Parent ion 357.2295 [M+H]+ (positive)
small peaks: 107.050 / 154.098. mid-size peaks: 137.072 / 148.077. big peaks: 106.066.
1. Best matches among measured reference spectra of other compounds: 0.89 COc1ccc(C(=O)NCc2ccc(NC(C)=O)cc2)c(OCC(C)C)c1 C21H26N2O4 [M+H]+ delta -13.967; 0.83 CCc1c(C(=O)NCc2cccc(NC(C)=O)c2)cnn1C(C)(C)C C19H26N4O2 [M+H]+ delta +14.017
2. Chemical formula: C20H28N4O2
3. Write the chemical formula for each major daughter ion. 148.077 C9H10NO+, 137.072 C7H9N2O+, 106.066 C7H8N+
4. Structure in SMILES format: CC(=O)Nc1ccc(CNC(=O)c2cc(C(C)C)n(C(C)(C)C)n2)cc1
5. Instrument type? Bruker timsTOF Pro 2
6. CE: 40 eV
7. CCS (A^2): 201.8
